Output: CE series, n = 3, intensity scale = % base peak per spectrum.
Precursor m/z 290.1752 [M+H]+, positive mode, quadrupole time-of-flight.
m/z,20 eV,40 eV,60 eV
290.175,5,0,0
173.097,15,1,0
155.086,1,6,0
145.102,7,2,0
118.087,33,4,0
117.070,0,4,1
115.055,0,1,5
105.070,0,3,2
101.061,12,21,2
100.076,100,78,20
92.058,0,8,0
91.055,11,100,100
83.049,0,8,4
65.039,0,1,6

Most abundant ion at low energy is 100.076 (C5H10NO+); at high energy it is 91.055 (C7H7+).
1. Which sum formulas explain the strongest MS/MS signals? 173.097 C12H13O+; 118.087 C5H12NO2+; 101.061 C5H9O2+; 100.076 C5H10NO+; 91.055 C7H7+
2. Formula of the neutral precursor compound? C17H23NO3
3. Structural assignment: CC(CCC(=O)O)NC(=O)CC1CC(c2ccccc2)C1
